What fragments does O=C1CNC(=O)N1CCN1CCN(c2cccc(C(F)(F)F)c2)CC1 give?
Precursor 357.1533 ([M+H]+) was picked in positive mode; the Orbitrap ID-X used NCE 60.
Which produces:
abundant	99.055,127.050
less abundant	188.068,56.049,44.049,56.013,228.087
low abundance	84.080,70.028,172.037,119.073,170.092
